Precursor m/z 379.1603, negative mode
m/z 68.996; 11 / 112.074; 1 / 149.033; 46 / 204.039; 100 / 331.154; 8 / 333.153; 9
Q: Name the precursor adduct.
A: [M+HCOO]-
Q: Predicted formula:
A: C14H21F3N4O2
Q: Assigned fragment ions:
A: 333.153 C14H20F3N4O2-; 204.039 C7H5F3N3O-; 149.033 C5H4F3N2-; 68.996 CF3-
Q: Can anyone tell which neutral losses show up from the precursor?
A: CH2O2 (formic acid from the adduct) to 333.153
Q: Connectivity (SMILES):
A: C1COC(C(CC)NC(=O)NCc2cn(C)nc2C(F)(F)F)C1
Q: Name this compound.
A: 3-{[1-methyl-3-(trifluoromethyl)-1H-pyrazol-4-yl]methyl}-1-[1-(oxolan-2-yl)propyl]urea
Q: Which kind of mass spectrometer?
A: Bruker timsTOF Pro 2
Q: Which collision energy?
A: 40 eV
Q: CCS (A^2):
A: 186.2
